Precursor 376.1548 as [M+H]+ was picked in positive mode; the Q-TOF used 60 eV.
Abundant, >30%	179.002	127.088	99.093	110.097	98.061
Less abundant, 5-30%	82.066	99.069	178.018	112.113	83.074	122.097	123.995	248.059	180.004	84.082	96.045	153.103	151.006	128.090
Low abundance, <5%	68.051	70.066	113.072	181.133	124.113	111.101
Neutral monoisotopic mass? 375.1462. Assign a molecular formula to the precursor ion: C18H23ClN5O2+. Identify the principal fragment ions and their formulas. 179.002 C8H4ClN2O+, 127.088 C6H11N2O+, 99.093 C5H11N2+. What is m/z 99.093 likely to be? C5H11N2+. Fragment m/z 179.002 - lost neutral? C10H19N3O. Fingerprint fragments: 84.082 = tetrahydropyridinium (piperidine type). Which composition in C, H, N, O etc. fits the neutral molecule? C18H22ClN5O2. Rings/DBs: 10. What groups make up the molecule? amide; lactam; tertiary amine; benzene ring; piperidine; pyrazole; aryl chloride. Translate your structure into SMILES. CN1CCC(N2CCC(NC(=O)c3n[nH]c4ccc(Cl)cc34)CC2)C1=O. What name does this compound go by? 5-chloro-N-[1-(1-methyl-2-oxopyrrolidin-3-yl)piperidin-4-yl]-1H-indazole-3-carboxamide.
